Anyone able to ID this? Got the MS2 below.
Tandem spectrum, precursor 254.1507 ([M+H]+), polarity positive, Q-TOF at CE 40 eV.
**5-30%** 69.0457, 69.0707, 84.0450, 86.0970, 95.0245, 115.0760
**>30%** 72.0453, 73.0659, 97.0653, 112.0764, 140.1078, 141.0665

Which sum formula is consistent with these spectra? C12H19N3O3
Elucidated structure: CCC(C)C(NC(=O)CCn1ccnc1)C(=O)O
What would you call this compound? (2S,3S)-2-[3-(1H-imidazol-1-yl)propanamido]-3-methylpentanoic acid
